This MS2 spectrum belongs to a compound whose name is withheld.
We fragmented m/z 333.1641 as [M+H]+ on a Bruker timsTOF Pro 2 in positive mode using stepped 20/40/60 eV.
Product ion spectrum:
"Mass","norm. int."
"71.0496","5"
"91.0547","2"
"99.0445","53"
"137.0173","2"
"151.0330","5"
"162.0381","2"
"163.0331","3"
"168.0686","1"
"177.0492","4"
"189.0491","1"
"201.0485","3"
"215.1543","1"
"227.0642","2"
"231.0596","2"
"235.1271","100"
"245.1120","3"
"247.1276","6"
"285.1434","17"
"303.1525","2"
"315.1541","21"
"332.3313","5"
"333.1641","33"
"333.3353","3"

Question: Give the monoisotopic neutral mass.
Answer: 332.1558
Question: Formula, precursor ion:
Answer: C18H25N2O2S+
Question: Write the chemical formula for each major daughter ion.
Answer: 315.1541 C18H23N2OS+; 235.1271 C13H19N2S+; 99.0445 C5H7O2+
Question: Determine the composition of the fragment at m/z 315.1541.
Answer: C18H23N2OS+
Question: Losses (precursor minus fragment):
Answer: H2O (water) to 315.1541
Question: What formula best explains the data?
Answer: C18H24N2O2S
Question: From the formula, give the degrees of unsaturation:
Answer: 8
Question: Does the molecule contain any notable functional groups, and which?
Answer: amide; nitrile; thiophene
Question: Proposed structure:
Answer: CC(C)(C)C1CCc2c(sc(NC(=O)C3CCOC3)c2C#N)C1
